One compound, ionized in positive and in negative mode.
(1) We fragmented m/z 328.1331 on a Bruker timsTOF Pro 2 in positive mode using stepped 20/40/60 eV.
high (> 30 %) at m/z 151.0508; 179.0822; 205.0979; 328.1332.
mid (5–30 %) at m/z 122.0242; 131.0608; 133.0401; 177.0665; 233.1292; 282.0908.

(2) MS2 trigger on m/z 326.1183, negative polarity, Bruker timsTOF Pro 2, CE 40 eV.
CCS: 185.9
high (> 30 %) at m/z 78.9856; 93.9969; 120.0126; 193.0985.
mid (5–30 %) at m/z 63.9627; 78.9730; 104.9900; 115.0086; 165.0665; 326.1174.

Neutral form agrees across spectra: 327.1258 from 328.1331 as [M+H]+; 327.1256 from 326.1183 as [M-H]-.
Formula	C14H21N3O4S
Fragments	from the [M+H]+ precursor, 233.1292 C13H17N2O2+; 205.0979 C11H13N2O2+; 179.0822 C9H11N2O2+; 177.0665 C9H9N2O2+; 151.0508 C7H7N2O2+
Smiles	CCOC(=O)c1ccc(N2CCC(NS(C)(=O)=O)CC2)nc1
